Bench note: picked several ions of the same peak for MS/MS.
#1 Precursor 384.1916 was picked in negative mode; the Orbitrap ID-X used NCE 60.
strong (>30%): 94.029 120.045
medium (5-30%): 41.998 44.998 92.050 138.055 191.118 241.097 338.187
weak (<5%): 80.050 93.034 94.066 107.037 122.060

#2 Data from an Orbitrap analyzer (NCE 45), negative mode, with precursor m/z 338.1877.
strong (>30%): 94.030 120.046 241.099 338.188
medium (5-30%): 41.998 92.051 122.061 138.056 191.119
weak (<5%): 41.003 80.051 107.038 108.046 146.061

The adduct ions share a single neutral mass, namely 339.1934 from 384.1916 as [M+HCOO]-; 339.1950 from 338.1877 as [M-H]-.
Formula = C20H25N3O2
Fragments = from the [M-H]- precursor, 241.099 C14H13N2O2-; 191.119 C11H15N2O-; 120.046 C7H6NO-; 94.030 C5H4NO-; 41.998 CNO-
Smiles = CCc1ccc(NC(=O)c2ccc(=O)n(CCN3CCCC3)c2)cc1
Name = N-(4-ETHYLPHENYL)-6-OXO-1-[2-(PYRROLIDIN-1-YL)ETHYL]-1,6-DIHYDROPYRIDINE-3-CARBOXAMIDE
